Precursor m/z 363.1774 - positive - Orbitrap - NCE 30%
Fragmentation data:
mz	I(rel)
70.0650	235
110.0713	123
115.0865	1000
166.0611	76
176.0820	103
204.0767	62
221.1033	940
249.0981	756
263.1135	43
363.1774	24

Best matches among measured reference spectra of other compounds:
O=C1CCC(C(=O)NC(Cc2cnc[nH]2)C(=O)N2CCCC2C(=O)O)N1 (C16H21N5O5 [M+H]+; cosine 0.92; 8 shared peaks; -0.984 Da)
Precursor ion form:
[M+H]+
Candidate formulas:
C16H22N6O4 (-0.4 ppm), C9H28ClN8O3P (-2.6 ppm), C15H26F4O5 (-4.2 ppm), C13H29ClF2N4OS (-4.8 ppm); 35 CHNOPSFCl formulas within 5 ppm
Assigned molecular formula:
C16H22N6O4
What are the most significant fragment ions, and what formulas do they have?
249.0981 C11H13N4O3+; 221.1033 C10H13N4O2+; 115.0865 C5H11N2O+
Anyone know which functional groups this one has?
amide; lactam; pyrrolidine; imidazole
Elucidated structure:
NC(=O)C1CCCN1C(=O)C(Cc1cnc[nH]1)NC(=O)C1CCC(=O)N1
Identity:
protirelin
